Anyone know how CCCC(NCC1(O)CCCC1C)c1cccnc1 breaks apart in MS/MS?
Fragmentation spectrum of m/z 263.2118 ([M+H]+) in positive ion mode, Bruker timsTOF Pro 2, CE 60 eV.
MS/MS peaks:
134.097 5 C9H12N+
118.066 100 C8H8N+
117.059 4 C8H7N+
106.065 2 C7H8N+
92.050 49 C6H6N+
91.055 3 C7H7+
65.039 13 C5H5+
